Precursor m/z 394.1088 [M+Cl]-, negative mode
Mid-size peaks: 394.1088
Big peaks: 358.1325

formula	C19H22ClN3O2
smiles	CC(=O)NC1CCC(NC(=O)c2cc(-c3ccc(Cl)cc3)c[nH]2)CC1
instrument	Orbitrap ID-X
collision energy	NCE 20%
